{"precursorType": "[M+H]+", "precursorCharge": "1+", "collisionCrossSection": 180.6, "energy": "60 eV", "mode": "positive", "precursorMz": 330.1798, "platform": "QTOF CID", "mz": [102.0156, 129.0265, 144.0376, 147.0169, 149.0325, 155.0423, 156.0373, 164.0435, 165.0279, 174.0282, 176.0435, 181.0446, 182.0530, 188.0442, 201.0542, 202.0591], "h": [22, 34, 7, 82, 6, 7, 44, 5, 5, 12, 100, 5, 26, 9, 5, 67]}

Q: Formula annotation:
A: C16H22F3N3O
Q: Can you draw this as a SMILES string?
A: FC(F)(F)c1ccnc(N2CCC(OCC3CCCC3)CC2)n1
Q: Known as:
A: 2-[4-(cyclopentylmethoxy)piperidin-1-yl]-4-(trifluoromethyl)pyrimidine
